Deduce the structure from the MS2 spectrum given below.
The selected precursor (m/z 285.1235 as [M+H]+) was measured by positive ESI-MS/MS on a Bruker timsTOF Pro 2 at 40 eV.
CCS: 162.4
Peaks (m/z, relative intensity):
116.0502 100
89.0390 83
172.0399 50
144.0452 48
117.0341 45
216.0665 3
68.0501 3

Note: [M+H]+ assumed; M = 285.1235 - 1.0073 = 284.1162 Da.
Of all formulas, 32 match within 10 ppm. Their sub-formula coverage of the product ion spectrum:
C16H16N2O3 +0.5 ppm, 100%
C11H17ClN6O +3.5 ppm, 86%
C9H13FN8O2 +5.9 ppm, 99%
C12H12N8O +9.9 ppm, 84%
The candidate C16H16N2O3 wins on explained fragment intensity; error +0.5 ppm, RDBE 10.
Can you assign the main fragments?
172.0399 C10H6NO2+, loss of C6H11NO
144.0452 C9H6NO+, loss of C7H11NO2
116.0502 C8H6N+, loss of C8H11NO3
Fragment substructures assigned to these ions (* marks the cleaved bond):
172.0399 *C(=O)c1ocnc1-c1ccccc1
144.0452 *c1ocnc1-c1ccccc1
Solution: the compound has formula C16H16N2O3 and SMILES c1(-c2ncoc2C(=O)N2CCOCC23CC3)ccccc1.
